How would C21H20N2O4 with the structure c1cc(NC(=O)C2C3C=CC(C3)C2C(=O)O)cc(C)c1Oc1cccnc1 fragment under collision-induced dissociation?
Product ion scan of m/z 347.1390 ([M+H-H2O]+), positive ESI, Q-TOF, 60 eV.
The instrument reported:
    79.0430, 654
    96.0454, 129
    117.0581, 222
    130.0664, 341
    131.0735, 172
    143.0736, 274
    159.0686, 285
    172.0401, 121
    184.0774, 132
    187.0636, 588
    199.0961, 166
    203.0583, 128
    211.0883, 638
    227.0828, 372
    253.0980, 135
    281.0934, 999
CCS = 194.1
